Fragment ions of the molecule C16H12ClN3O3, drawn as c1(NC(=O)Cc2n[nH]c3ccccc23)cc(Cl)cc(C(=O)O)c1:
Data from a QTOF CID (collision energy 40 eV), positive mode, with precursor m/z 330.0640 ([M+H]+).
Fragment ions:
77.0390:4 "C6H5+"; 104.0500:7; 126.0107:5 "C6H5ClN+"; 131.0604:100 "C8H7N2+"; 154.0055:6 "C7H5ClNO+"; 159.0555:2 "C9H7N2O+"
